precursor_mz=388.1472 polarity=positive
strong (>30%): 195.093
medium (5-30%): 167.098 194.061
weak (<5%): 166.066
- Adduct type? [M+H]+
- Monoisotopic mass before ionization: 387.1394
- Elemental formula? C20H19F2N3O3
- Note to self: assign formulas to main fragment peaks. 195.093 C10H12FN2O+, 194.061 C10H9FNO2+, 167.098 C9H12FN2+
- Putative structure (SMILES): O=C(Cc1cccc(F)c1)NCC(=O)N1CCNC(=O)C1c1ccccc1F
- Instrument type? Orbitrap ID-X
- Energy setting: NCE 15
